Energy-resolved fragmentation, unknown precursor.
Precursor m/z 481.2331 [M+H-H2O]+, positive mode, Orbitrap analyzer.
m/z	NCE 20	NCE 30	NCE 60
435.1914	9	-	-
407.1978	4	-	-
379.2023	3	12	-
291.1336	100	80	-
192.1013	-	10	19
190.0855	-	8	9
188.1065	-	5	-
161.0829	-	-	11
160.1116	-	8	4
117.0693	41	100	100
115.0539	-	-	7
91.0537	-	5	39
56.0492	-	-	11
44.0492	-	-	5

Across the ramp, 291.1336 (C15H19N2O4+) is the base peak at the low end and 117.0693 (C9H9+) at the high end.
Question: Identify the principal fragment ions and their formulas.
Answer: 379.2023 C23H27N2O3+, 291.1336 C15H19N2O4+, 192.1013 C11H14NO2+, 161.0829 C10H11NO+, 117.0693 C9H9+, 91.0537 C7H7+, 56.0492 C3H6N+
Question: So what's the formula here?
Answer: C27H34N2O7
Question: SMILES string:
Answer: CCOC(=O)C(CCc1ccccc1)NC(C)C(=O)N1Cc2cc(OC)c(OC)cc2CC1C(=O)O
Question: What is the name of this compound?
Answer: Moexipril
